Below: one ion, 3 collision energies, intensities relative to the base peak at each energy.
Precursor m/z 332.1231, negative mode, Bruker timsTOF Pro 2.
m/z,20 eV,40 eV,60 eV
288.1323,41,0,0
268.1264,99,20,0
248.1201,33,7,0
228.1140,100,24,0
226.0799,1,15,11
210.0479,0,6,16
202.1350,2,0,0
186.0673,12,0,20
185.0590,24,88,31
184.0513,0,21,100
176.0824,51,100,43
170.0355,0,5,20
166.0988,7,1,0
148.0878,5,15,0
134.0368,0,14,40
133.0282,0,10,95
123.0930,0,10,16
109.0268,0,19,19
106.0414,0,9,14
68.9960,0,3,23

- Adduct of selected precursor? [M-H]-
- Exercise: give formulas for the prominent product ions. 288.1323 C13H17F3N3O-, 268.1264 C13H16F2N3O-, 248.1201 C13H15FN3O-, 228.1140 C13H14N3O-, 226.0799 C10H10F2N3O-, 176.0824 C9H10N3O-, 148.0878 C8H10N3-, 133.0282 C6H4F3-
- What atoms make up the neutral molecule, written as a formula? C14H18F3N3O3
- SMILES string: Cc1c(C(=O)N2CCC(C(=O)O)(C(F)(F)F)C2)cnn1C(C)C
